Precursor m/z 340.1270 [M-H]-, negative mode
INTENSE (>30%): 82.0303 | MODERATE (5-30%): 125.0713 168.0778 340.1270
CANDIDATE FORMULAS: C16H18F3N3O2 (-2.4 ppm), C13H22ClF2N3O3 (+7.3 ppm), C10H23N5O6S (-7.7 ppm), C15H23ClF3NO2 (-7.8 ppm); 57 CHNOPSFCl formulas within 10 ppm
FORMULA: C16H18F3N3O2
FRAGMENTS: 168.0778 C7H10N3O2-, 125.0713 C6H9N2O-, 82.0303 C4H4NO-
SMILES: Cc1cc(CN(C)C(=O)NC(Cc2ccccc2)C(F)(F)F)no1
INSTRUMENT: Bruker timsTOF Pro 2
COLLISION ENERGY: 20 eV
CCS: 174.0
